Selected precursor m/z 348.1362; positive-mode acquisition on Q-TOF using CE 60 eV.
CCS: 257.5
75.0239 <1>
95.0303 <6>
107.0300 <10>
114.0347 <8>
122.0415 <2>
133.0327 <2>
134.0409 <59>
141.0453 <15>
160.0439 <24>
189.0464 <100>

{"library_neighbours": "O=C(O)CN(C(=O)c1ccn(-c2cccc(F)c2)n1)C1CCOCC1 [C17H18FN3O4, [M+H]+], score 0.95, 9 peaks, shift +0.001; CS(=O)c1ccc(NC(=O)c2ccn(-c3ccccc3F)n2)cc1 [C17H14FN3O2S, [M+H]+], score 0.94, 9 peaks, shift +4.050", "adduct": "[M+H]+", "candidate_formulas": "C17H18FN3O4 (+2.3 ppm), C14H23Cl2N5O (+2.8 ppm), C12H21N5O5S (+7.4 ppm); 73 CHNOPSFCl formulas within 10 ppm", "formula": "C17H18FN3O4", "smiles": "c1(F)ccccc1-n1ccc(C(=O)N(CC(=O)O)C2CCOCC2)n1", "name": "2-{1-[1-(2-fluorophenyl)-1H-pyrazol-3-yl]-N-(oxan-4-yl)formamido}acetic acid"}
